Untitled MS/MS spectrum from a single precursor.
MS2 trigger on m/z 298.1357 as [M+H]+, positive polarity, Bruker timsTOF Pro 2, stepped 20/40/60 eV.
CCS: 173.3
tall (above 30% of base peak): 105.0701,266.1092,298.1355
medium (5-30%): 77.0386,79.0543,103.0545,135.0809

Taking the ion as [M+H]+, the neutral mass is 298.1357 - 1.0073 = 297.1284 Da.
Taking C17H16FN3O from the 26 candidates at 10 ppm (+2.3 ppm error, RDBE 11).
Main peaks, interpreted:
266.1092 C16H13FN3+, loss of methanol (CH4O)
135.0809 C9H11O+, loss of C8H6FN3
105.0701 C8H9+, loss of C9H8FN3O
103.0545 C8H7+, loss of C9H10FN3O
79.0543 C6H7+, loss of C11H10FN3O
77.0386 C6H5+, loss of C11H12FN3O; phenyl
Assign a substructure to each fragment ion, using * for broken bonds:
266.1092 *Cc1cccc(CNc2ncnc3ccc(F)cc23)c1
135.0809 *Cc1cccc(COC)c1
105.0701 *Cc1cccc(C*)c1
103.0545 *Cc1cccc(C*)c1
Best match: COCc1cccc(CNc2ncnc3ccc(F)cc23)c1 [C17H16FN3O]
